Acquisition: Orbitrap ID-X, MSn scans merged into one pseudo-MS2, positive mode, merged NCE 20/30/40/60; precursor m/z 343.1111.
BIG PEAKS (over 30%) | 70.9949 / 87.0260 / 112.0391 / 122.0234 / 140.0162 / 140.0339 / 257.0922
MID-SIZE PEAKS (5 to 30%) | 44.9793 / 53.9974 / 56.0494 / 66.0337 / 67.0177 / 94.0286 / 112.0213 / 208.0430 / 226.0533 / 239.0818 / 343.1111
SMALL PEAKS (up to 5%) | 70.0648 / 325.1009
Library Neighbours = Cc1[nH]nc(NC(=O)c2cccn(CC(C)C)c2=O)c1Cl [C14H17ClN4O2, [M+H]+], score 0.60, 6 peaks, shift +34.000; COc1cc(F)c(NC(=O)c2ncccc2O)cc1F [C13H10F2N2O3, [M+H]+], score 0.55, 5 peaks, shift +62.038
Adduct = [M+H]+
Candidate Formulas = C18H18N2O3S (0.0 ppm), C10H19F5N2O3S (+0.5 ppm), C10H20ClFN6O2S (-0.8 ppm); 45 CHNOPSFCl formulas within 5 ppm
Formula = C18H18N2O3S
Fragments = 257.0922 C14H13N2O3+; 122.0234 C6H4NO2+; 87.0260 C4H7S+; 70.9949 C3H3S+; 44.9793 CHS+
Rdbe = 11
Smiles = CC(=O)c1cccc(NC(=O)c2cccnc2OC2CCSC2)c1
